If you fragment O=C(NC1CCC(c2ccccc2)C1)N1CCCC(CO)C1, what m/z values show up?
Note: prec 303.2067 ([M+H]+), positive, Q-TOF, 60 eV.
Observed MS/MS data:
Major, > 30 % | 91.054 [C7H7+] / 98.097 [C6H12N+]
Moderate, 5–30 % | 69.070 [C5H9+] / 70.066 [C4H8N+] / 79.054 [C6H7+] / 81.070 [C6H9+] / 116.107 [C6H14NO+]
Minor, ≤ 5 % | 65.039 [C5H5+] / 77.039 [C6H5+] / 82.066 [C5H8N+] / 83.073 [C5H9N+] / 96.081 [C6H10N+]
